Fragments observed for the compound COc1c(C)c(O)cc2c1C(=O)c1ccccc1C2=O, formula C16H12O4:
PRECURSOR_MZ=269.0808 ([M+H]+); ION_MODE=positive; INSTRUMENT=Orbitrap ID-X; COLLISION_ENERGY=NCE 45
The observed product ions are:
<pre>
181.0645=2 C13H9O+
197.0597=2 C13H9O2+
198.0674=3 C13H10O2+
208.0517=3 C14H8O2+
212.0469=3 C13H8O3+
225.0547=4 C14H9O3+
226.0624=18 C14H10O3+
236.0469=6 C15H8O3+
239.0705=3 C15H11O3+
253.0494=7 C15H9O4+
254.0574=100 C15H10O4+
269.0810=11 C16H13O4+
</pre>
